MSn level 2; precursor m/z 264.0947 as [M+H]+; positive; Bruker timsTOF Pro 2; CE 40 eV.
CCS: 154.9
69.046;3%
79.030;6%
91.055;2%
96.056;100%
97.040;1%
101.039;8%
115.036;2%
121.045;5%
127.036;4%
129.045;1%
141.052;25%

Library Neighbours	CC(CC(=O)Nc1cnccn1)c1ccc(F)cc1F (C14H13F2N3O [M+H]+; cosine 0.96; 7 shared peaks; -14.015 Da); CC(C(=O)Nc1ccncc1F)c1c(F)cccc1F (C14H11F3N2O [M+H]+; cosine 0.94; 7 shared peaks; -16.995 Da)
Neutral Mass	263.0870
Candidate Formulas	C13H11F2N3O (+1.5 ppm), C12H16ClF2NO (-5.4 ppm), C10H18ClN3OS (+5.7 ppm); 19 CHNOPSFCl formulas within 10 ppm
Formula	C13H11F2N3O
Precursor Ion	C13H12F2N3O+
Fragments	141.052 C8H7F2+, 121.045 C8H6F+, 101.039 C8H5+
Smiles	c1(NC(=O)CCc2cccc(F)c2F)cnccn1
